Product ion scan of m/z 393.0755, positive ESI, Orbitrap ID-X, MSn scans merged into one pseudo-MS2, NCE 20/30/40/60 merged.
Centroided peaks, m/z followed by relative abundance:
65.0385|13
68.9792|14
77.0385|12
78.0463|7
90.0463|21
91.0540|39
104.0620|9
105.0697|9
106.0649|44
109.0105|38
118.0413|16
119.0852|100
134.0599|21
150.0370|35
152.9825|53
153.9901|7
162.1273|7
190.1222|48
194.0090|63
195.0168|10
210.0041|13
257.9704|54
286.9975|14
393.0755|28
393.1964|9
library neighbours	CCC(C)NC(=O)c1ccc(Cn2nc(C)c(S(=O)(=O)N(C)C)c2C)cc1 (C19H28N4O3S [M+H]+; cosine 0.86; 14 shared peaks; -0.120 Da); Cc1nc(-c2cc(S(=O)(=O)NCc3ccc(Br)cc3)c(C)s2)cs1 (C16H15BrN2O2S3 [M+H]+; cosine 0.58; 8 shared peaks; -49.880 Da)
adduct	[M+H]+
formula	C18H20N2O2S3
fragments	257.9704 C9H8NO2S3+; 194.0090 C9H8NS2+; 150.0370 C8H8NS+; 119.0852 C9H11+; 91.0540 C7H7+
class	Benzenoids > Benzene and substituted derivatives > Xylenes
smiles	Cc1ccc(C)c(CNS(=O)(=O)c2cc(-c3csc(C)n3)sc2C)c1
